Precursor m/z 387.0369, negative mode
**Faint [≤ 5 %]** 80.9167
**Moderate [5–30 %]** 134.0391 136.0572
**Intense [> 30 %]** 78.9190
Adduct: [M+HCOO]-
Formula: C14H16BrFN2O2
Precursor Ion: C15H17BrFN2O4-
Smiles: CN1CC(C(=O)NCCc2ccc(F)c(Br)c2)CC1=O
Instrument: Bruker timsTOF Pro 2
Collision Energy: 60 eV
Ccs: 181.8
